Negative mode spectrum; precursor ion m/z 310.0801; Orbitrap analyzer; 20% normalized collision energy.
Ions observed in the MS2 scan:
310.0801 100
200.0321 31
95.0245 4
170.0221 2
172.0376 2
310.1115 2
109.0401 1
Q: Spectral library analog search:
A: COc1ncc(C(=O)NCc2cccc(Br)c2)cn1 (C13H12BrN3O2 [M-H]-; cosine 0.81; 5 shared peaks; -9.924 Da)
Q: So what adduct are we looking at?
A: [M-H]-
Q: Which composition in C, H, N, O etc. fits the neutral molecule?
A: C14H12F3N3O2
Q: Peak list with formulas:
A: 95.0245 C4H3N2O-
Q: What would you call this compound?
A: 2-METHOXY-N-{[4-(TRIFLUOROMETHYL)PHENYL]METHYL}PYRIMIDINE-5-CARBOXAMIDE
Q: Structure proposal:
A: COc1ncc(C(=O)NCc2ccc(C(F)(F)F)cc2)cn1
